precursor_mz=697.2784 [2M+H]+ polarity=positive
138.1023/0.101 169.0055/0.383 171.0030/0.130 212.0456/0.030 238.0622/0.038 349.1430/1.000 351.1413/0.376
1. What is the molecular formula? C17H21ClN4O2
2. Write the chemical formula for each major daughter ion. 349.1430 C17H22ClN4O2+; 169.0055 C8H6ClO2+; 138.1023 C7H12N3+
3. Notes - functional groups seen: amide, methoxy, benzene ring, aryl chloride
4. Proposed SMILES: COc1ccc(C(=O)N2CCn3c(C(C)C)nnc3C2C)cc1Cl
5. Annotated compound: 7-(3-chloro-4-methoxybenzoyl)-8-methyl-3-(propan-2-yl)-5H,6H,7H,8H-[1,2,4]triazolo[4,3-a]pyrazine
6. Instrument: Bruker timsTOF Pro 2
7. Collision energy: 60 eV
8. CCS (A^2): 257.0
